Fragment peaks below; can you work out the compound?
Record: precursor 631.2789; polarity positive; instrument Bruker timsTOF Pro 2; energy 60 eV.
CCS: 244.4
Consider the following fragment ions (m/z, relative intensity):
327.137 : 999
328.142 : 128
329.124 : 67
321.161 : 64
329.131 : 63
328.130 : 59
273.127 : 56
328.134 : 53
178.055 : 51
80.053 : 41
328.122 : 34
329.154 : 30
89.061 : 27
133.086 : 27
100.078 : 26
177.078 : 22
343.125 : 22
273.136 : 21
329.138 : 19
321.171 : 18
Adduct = [2M+Na]+
Formula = C13H24N2O4S
Smiles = COC1CC(C(=O)N(C)CC2CCC2)N(S(C)(=O)=O)C1
